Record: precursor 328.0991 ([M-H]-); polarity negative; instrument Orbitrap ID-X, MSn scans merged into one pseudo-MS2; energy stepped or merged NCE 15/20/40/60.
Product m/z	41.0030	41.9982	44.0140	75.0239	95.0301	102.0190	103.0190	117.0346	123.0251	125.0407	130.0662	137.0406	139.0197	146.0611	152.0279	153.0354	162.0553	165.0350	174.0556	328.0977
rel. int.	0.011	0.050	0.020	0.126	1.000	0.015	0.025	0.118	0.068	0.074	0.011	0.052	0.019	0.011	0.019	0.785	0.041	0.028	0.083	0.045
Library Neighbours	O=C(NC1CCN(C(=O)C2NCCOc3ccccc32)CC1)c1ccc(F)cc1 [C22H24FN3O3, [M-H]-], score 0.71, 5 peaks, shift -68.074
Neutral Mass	329.1063
Formula	C18H16FNO4
Fragments	153.0354 C8H6FO2-; 95.0301 C6H4F-; 75.0239 C6H3-
Diagnostic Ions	41.9982 = cyanate
Smiles	O=C(Cc1ccccc1)NCC(=O)OCC(=O)c1ccc(F)cc1
